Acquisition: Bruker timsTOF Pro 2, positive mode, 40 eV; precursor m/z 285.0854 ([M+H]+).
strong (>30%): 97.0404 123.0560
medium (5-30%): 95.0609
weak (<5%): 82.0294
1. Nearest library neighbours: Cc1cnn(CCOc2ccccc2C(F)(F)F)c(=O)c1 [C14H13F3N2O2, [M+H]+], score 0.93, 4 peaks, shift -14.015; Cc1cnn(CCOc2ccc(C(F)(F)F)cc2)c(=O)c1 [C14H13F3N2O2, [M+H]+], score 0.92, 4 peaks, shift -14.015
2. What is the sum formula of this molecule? C13H11F3N2O2
3. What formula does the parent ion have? C13H12F3N2O2+
4. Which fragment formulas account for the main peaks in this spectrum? 95.0609 C5H7N2+
5. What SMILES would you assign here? O=c1cccnn1CCOc1ccc(C(F)(F)F)cc1
